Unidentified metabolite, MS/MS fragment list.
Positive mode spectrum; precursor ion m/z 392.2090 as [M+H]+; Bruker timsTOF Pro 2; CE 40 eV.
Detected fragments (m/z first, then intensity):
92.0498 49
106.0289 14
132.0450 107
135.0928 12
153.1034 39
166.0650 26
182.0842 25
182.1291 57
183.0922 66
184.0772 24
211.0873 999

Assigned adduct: [M+H]+. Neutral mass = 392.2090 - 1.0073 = 391.2017 Da.
Accurate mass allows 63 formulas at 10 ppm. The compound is C22H25N5O2 (+2.3 ppm, 13 rings plus double bonds).
Fragment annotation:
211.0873 C13H11N2O+, loss of C9H15N3O
183.0922 C12H11N2+, loss of C10H15N3O2
182.1291 C9H16N3O+, loss of C13H10N2O
153.1034 C8H13N2O+, loss of C14H13N3O
132.0450 C8H6NO+, loss of C14H20N4O
92.0498 C6H6N+, loss of C16H20N4O2
Suggested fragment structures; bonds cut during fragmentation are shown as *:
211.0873 *C(=O)c1ccccc1NCc1cccnc1
183.0922 *c1ccccc1NCc1cccnc1
182.1291 *N1CC(CO)C(c2cnn(C)c2)C1
132.0450 *CNc1ccccc1C(*)=O
All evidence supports C22H25N5O2 with the connectivity Cn1cc(C2CN(C(=O)c3ccccc3NCc3cccnc3)CC2CO)cn1.
